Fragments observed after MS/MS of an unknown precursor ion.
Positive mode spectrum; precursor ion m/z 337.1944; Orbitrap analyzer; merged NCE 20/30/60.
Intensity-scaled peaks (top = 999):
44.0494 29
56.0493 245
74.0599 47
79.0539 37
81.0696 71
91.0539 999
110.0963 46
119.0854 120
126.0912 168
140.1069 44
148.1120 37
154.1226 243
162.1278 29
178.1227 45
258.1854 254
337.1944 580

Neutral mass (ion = [M+H]+): 337.1944 - 1.0073 = 336.1871 Da.
Only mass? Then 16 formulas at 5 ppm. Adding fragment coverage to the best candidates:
C18H28N2O2S -0.1 ppm, 100%
C16H22F2N6 -0.8 ppm, 67%
C26H24 -2.0 ppm, 51%
C13H23F3N6O -4.2 ppm, 100%
C11H25FN8OS +4.5 ppm, 89%
Both C18H28N2O2S and C13H23F3N6O account for the product ions equally. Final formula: C18H28N2O2S (-0.1 ppm, RDBE 6).
Working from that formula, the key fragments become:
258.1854 C17H24NO+, loss of CH5NOS
154.1226 C9H16NO+, loss of C9H13NOS
126.0912 C7H12NO+, loss of C11H17NOS
119.0854 C9H11+, loss of C9H18N2O2S
91.0539 C7H7+, loss of C11H22N2O2S; benzyl/tropylium
81.0696 C6H9+, loss of C12H20N2O2S
56.0493 C3H6N+, loss of C15H23NO2S
Observed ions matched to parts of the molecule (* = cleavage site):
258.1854 *CCC1(CC*)CN(CC(C)c2ccccc2)CCO1
119.0854 *CC(C)c1ccccc1
91.0539 *C(*)c1ccccc1
This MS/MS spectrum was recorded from CN=S1(=O)CCC2(CC1)CN(CC(C)c1ccccc1)CCO2, which has the formula C18H28N2O2S.
